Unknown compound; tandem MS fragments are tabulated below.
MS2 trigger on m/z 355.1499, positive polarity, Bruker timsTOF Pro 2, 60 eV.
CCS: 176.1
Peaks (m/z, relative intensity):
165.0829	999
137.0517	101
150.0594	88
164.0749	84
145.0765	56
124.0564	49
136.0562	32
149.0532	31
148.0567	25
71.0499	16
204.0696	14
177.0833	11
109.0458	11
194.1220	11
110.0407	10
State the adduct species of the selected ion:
[M+H]+
Monoisotopic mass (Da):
354.1413
Any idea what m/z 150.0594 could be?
C5H12NO2S+
What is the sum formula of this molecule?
C17H23FN2O3S
Calculate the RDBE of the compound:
7
What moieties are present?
amide, aniline nitrogen, benzene ring, aryl fluoride
Can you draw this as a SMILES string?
CCCN1CCN(C(=O)C2(S(C)(=O)=O)CCC2)c2cc(F)ccc21
What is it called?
6-fluoro-4-(1-methanesulfonylcyclobutanecarbonyl)-1-propyl-1,2,3,4-tetrahydroquinoxaline
